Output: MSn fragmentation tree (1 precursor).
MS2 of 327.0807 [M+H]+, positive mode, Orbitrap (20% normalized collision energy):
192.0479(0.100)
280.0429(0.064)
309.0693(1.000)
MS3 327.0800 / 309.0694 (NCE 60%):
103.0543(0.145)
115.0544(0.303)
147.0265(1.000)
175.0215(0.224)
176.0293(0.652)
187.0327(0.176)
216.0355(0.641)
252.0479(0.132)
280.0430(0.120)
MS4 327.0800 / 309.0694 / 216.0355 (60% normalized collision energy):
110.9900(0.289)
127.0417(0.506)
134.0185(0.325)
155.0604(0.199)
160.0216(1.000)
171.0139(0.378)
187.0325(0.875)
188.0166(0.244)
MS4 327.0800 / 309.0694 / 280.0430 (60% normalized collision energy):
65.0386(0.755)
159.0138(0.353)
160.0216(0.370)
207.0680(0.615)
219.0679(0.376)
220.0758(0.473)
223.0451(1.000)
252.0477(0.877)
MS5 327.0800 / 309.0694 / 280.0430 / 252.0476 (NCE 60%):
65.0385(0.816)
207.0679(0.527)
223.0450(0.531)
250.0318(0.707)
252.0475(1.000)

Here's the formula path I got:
C17H15N2O3S+, minus H2O gives C17H13N2O2S+, minus CH3N gives C16H10NO2S+, minus CO gives C15H10NOS+
1. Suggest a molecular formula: C17H14N2O3S
2. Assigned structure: OC(CNc1nc2ccccc2o1)c1ccc(-c2ccco2)s1
